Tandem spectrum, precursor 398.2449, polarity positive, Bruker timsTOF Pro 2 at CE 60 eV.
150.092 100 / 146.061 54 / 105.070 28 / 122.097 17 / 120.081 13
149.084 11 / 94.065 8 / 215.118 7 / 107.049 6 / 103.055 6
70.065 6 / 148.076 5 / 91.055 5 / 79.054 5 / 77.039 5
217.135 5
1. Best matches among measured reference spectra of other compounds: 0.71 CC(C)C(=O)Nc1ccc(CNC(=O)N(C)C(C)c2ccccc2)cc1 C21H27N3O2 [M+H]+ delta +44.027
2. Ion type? [M+H]+
3. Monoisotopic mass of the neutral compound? 397.2365
4. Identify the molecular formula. C23H31N3O3
5. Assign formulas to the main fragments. 150.092 C9H12NO+; 146.061 C9H8NO+; 105.070 C8H9+
6. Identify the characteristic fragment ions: 70.065 = pyrrolinium (proline/pyrrolidine immonium)
7. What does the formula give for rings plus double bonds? 10
8. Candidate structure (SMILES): COCc1ccc(C2CCCN2C(=O)NCc2cccc(CN3CCCC3)c2)o1
